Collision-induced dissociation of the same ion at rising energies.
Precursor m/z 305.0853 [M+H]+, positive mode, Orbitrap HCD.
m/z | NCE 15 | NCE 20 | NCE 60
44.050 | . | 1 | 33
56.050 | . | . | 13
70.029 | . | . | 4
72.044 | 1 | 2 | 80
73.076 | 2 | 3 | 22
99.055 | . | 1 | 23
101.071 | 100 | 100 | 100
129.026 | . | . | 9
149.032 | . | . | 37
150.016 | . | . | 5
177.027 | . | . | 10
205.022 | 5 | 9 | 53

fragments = 205.022 C7H4F3N2O2+, 149.032 C5H4F3N2+, 101.071 C4H9N2O+, 99.055 C4H7N2O+, 73.076 C3H9N2+, 72.044 C3H6NO+, 56.050 C3H6N+, 44.050 C2H6N+
formula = C11H11F3N4O3
smiles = O=C1CN(C(=O)Nc2cc(C(F)(F)F)c[nH]c2=O)CCN1
